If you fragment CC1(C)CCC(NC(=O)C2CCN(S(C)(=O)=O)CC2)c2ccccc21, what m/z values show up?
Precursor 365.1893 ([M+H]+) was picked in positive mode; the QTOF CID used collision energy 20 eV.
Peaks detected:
117.070 [4] "C9H9+"
159.118 [100] "C12H15+"
162.059 [4] "C6H12NO2S+"
190.054 [15] "C7H12NO3S+"
207.080 [29]
